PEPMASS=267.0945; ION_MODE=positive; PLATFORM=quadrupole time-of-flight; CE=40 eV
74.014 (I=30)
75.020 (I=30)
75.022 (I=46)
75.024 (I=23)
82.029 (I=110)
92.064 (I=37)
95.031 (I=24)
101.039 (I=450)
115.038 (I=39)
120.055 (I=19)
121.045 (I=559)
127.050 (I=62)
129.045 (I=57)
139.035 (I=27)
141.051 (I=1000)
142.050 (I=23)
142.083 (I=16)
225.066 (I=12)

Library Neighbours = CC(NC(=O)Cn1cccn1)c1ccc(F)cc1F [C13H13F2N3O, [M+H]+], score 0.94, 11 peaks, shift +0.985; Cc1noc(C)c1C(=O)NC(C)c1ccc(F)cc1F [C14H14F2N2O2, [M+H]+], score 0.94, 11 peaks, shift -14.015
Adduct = [M+H]+
Neutral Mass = 266.0867
Candidate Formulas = C13H12F2N2O2 (+2.0 ppm), C10H13F3N2O3 (-2.3 ppm), C6H9F3N8O (+7.8 ppm), C7H15ClN6O3 (-8.2 ppm); 24 CHNOPSFCl formulas within 10 ppm
Formula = C13H12F2N2O2
Fragments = 141.051 C8H7F2+, 127.050 C5H7N2O2+, 121.045 C8H6F+, 101.039 C8H5+, 82.029 C4H4NO+, 75.022 C6H3+, 74.014 C6H2+
Smiles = Cc1cc(C(=O)NC(C)c2ccc(F)cc2F)on1
